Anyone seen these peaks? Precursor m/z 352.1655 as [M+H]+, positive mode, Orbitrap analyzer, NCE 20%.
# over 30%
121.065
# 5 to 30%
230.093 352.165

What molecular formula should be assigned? C20H21N3O3. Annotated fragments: 230.093 C12H12N3O2+, 121.065 C8H9O+. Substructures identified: amide, methoxy, benzene ring, pyridine. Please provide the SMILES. c1(C)noc2nc(C3CC3)cc(C(=O)N(C)Cc3cccc(OC)c3)c12.
